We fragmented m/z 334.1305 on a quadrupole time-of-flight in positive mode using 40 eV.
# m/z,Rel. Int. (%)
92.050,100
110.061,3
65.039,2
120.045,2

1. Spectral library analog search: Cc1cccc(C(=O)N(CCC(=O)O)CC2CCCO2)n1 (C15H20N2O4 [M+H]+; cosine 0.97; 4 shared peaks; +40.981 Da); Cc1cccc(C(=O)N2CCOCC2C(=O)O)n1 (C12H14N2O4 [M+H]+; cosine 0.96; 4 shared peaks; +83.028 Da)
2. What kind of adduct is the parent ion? [M+H]+
3. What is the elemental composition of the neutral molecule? C18H15N5O2
4. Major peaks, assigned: 92.050 C6H6N+
5. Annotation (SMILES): Cc1cccnc1-c1nc(-c2cccc(-n3c(C)c[nH]c3=O)c2)no1
6. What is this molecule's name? 5-methyl-1-{3-[5-(3-methylpyridin-2-yl)-1,2,4-oxadiazol-3-yl]phenyl}-2,3-dihydro-1H-imidazol-2-one
